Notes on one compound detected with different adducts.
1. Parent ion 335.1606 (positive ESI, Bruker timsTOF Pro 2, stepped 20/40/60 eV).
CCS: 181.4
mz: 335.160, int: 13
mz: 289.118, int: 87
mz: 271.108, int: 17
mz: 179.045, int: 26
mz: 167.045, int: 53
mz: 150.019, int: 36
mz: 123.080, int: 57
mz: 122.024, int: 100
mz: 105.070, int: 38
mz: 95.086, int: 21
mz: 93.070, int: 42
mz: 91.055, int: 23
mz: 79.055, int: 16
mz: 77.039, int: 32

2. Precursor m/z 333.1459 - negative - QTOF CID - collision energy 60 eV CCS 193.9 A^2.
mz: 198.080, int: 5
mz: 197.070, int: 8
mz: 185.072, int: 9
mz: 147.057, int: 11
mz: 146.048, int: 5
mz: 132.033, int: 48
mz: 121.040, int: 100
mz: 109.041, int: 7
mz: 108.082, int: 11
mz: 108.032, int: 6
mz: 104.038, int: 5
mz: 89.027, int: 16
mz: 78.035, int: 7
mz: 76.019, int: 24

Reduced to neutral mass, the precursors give 334.1533 from 335.1606 as [M+H]+; 334.1532 from 333.1459 as [M-H]-.
Empirical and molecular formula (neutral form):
C17H22N2O5
Which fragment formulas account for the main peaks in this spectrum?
from the [M+H]+ precursor, 289.118 C15H17N2O4+; 167.045 C7H7N2O3+; 123.080 C8H11O+; 122.024 C6H4NO2+; 93.070 C7H9+
Structure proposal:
CCOC1CC(NC(=O)c2ccc(C(=O)O)cn2)C12CCOCC2
